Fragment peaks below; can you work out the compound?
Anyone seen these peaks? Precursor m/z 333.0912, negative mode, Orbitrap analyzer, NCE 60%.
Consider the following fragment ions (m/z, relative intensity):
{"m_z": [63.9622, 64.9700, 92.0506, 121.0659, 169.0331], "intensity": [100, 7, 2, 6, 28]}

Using [M-H]-, the arithmetic 333.0912 + 1.0073 gives 334.0985 Da for M.
Within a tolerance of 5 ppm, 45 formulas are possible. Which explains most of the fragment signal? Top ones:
C16H18N2O4S -0.8 ppm, 100%
C11H19ClN6O2S +1.8 ppm, 100%
C9H18N8O2S2 -2.8 ppm, 100%
Fragment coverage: C16H18N2O4S equals C9H18N8O2S2. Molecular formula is C16H18N2O4S (-0.8 ppm, RDBE 9).
Main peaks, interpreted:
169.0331 C8H9O2S-, loss of C8H8N2O2
64.9700 HO2S-, loss of C16H16N2O2
63.9622 O2S-, loss of C16H17N2O2
Structural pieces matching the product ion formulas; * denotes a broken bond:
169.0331 *S(=O)(=O)c1ccccc1CC
Assigned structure CCc1ccccc1S(=O)(=O)N(CC(=O)O)Cc1cccnc1; molecular formula C16H18N2O4S.
